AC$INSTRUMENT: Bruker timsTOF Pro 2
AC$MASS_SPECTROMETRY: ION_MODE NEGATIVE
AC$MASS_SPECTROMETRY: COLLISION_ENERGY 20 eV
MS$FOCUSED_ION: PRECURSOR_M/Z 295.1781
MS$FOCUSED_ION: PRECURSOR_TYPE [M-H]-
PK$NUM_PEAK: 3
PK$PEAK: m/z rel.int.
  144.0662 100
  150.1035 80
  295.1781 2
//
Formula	C14H24N4O3
Smiles	COCCC(CO)NC(=O)Nc1cnc(C(C)(C)C)nc1
Name	1-(2-tert-butylpyrimidin-5-yl)-3-(1-hydroxy-4-methoxybutan-2-yl)urea
